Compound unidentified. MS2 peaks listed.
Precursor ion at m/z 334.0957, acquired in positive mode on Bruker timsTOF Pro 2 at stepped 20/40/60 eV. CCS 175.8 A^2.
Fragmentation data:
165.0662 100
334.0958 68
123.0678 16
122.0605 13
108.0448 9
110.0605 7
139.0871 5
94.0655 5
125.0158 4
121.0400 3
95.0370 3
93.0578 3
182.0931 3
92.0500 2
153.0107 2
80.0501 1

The [M+H]+ assignment implies a neutral mass of 334.0957 - 1.0073 = 333.0884 Da.
Taking C16H16ClN3O3 from the 74 candidates at 10 ppm (+1.2 ppm error, RDBE 10).
MS2 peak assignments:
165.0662 C8H9N2O2+, loss of C8H8ClNO
139.0871 C7H11N2O+, loss of C9H6ClNO2
125.0158 C7H6Cl+, loss of C9H11N3O3; chlorobenzyl
122.0605 C7H8NO+, loss of C9H9ClN2O2
110.0605 C6H8NO+, loss of C10H9ClN2O2
108.0448 C6H6NO+, loss of C10H11ClN2O2
94.0655 C6H8N+, loss of C10H9ClN2O3
ID: COc1ccncc1CNC(=O)NC1COc2cccc(Cl)c21  FORMULA: C16H16ClN3O3
Similar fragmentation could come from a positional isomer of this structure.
